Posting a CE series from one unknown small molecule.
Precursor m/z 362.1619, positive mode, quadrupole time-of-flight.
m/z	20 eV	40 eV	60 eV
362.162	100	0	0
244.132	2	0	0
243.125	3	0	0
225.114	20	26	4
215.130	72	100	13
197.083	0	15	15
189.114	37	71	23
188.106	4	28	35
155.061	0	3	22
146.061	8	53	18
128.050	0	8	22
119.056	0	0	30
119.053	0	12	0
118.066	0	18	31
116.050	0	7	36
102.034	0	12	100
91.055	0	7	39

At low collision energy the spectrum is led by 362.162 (C20H20N5O2+); at high energy, 102.034 (C7H4N+) takes over.
Identify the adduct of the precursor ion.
[M+H]+
Formula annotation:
C20H19N5O2
Predicted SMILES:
CCc1n[nH]c(-c2ccccc2NC(=O)C(C)Oc2ccc(C#N)cc2)n1
